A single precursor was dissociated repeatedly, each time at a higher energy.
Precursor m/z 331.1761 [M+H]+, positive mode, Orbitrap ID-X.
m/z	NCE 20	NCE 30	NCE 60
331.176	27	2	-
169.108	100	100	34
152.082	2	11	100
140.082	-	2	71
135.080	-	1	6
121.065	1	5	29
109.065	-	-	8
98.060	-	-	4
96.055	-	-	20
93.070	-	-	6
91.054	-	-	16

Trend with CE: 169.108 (C7H13N4O+) dominant early, 152.082 (C7H10N3O+) dominant late.
1. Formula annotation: C17H22N4O3
2. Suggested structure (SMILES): COc1ccccc1CCC(=O)NCc1nnc2n1CCOCC2
